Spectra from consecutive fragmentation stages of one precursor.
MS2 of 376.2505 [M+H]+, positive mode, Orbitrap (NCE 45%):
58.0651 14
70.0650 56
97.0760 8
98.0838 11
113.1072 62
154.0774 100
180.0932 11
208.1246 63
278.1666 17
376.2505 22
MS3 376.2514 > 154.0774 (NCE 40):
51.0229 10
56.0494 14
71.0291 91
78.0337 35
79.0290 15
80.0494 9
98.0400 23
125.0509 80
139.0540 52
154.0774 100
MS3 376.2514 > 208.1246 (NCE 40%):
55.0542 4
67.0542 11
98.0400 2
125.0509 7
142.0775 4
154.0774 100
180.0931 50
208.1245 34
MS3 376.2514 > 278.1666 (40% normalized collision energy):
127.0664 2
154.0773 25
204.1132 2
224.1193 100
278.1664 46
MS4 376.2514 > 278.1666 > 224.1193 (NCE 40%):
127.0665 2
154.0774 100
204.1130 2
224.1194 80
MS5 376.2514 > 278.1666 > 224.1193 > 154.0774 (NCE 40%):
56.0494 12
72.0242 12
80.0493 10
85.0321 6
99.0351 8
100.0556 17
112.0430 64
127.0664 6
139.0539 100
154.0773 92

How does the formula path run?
C20H31FN5O+ -(C13H22N2O)-> C7H9FN3+
C20H31FN5O+ -(C9H16N2O)-> C11H15FN3+
C20H31FN5O+ -(C5H10N2)-> C15H21FN3O+ -(C4H6)-> C11H15FN3O+ -(C4H6O)-> C7H9FN3+
Formula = C20H30FN5O
Smiles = CCc1ncnc(N2CCC(OCC#CCN3CCN(C)CC3)CC2)c1F
